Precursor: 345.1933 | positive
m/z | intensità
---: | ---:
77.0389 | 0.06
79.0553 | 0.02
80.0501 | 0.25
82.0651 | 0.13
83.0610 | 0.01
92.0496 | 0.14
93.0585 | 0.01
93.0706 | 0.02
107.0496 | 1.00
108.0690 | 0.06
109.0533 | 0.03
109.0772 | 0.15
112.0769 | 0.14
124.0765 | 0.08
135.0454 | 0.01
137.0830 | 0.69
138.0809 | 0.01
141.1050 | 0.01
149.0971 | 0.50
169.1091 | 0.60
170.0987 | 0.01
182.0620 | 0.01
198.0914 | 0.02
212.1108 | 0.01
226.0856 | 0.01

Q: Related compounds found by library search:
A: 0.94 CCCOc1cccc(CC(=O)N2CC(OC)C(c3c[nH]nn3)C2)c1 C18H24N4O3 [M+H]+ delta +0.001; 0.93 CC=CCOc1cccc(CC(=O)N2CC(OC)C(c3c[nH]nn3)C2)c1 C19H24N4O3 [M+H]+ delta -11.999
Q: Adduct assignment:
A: [M+H]+
Q: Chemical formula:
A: C18H24N4O3
Q: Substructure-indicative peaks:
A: 77.0389 = phenyl
Q: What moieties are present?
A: amide; methoxy; benzene ring; pyrrolidine
Q: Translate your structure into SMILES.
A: COC1CN(C(=O)Cc2cccc(OC(C)C)c2)CC1c1c[nH]nn1
Q: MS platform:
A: Bruker timsTOF Pro 2
Q: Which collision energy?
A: 40 eV
Q: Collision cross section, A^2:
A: 189.7
